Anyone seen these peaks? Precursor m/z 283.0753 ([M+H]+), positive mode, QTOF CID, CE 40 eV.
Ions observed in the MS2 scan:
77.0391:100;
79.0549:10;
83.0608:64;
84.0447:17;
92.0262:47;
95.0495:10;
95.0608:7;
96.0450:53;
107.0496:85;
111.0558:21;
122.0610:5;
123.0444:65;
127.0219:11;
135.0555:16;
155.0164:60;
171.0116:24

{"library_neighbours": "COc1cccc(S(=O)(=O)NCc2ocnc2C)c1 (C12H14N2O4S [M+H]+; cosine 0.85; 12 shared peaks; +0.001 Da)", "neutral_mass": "282.0674", "candidate_formulas": "C12H14N2O4S (+2.1 ppm), C10H16FO6P (+4.1 ppm), C9H12F2N2O6 (+6.0 ppm), C8H14N2O9 (-6.8 ppm); 45 CHNOPSFCl formulas within 10 ppm", "formula": "C12H14N2O4S", "fragments": "155.0164 C7H7O2S+, 107.0496 C7H7O+, 96.0450 C5H6NO+, 83.0608 C4H7N2+, 77.0391 C6H5+", "name": "4-methoxy-N-[(4-methyl-1,3-oxazol-5-yl)methyl]benzene-1-sulfonamide", "smiles": "COc1ccc(S(=O)(=O)NCc2ocnc2C)cc1"}
